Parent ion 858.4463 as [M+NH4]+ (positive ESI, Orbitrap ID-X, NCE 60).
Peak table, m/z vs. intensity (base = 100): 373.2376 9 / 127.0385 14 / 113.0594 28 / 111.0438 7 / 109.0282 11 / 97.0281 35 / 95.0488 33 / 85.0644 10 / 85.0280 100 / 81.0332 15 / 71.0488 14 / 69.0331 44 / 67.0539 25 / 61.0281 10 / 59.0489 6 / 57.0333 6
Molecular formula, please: C42H64O17. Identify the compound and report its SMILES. C1CC2C3(CCC(C4=CC(=O)OC4)C1(C)C3=O)CCC1CC(OC3CC(OC)C(OC4OC(COC5OC(CO)C(O)C(O)C5O)C(O)C(O)C4O)C(C)O3)CCC12C.
